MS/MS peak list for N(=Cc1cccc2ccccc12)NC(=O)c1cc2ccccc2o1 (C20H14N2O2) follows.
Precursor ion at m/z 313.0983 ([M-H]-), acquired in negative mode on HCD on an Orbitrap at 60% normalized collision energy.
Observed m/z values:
strong (>30%): 117.034
medium (5-30%): 41.998 65.998 133.029 142.029
weak (<5%): 167.049
